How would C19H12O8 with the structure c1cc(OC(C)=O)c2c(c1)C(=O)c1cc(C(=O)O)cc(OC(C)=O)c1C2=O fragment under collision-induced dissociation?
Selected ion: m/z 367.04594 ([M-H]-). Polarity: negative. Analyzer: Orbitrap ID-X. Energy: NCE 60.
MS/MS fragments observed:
59.01339; I=100 [C2H3O2-]
182.03670; I=21
183.04454; I=51
193.02859; I=5
206.03659; I=25 [C14H6O2-]
207.04477; I=8 [C14H7O2-]
209.02306; I=5
210.03152; I=52
211.03943; I=15
221.02380; I=20 [C14H5O3-]
229.04993; I=14
234.03134; I=43 [C15H6O3-]
235.03926; I=13 [C15H7O3-]
238.02652; I=27 [C14H6O4-]
239.03410; I=25 [C14H7O4-]
257.04477; I=25 [C14H9O5-]
262.02609; I=29 [C16H6O4-]
263.03378; I=6 [C16H7O4-]
